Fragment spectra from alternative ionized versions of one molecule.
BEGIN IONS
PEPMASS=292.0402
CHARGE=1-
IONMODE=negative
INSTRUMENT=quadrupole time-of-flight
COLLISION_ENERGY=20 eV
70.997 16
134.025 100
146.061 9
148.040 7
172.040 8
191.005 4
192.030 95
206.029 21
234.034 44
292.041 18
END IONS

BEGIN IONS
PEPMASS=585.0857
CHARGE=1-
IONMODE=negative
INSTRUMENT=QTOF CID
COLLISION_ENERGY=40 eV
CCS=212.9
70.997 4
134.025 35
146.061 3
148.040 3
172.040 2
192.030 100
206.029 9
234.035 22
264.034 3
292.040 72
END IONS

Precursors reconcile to 293.0475 from 292.0402 as [M-H]-; 293.0465 from 585.0857 as [2M-H]-.
Question: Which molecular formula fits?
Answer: C12H11N3O4S
Question: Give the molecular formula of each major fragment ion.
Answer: from the [2M-H]- precursor, 192.030 C9H6NO4-; 134.025 C7H4NO2-
Question: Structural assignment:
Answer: Cc1nnsc1C(=O)Nc1cccc(OCC(=O)O)c1
Question: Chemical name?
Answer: 2-[3-(4-methyl-1,2,3-thiadiazole-5-amido)phenoxy]acetic acid
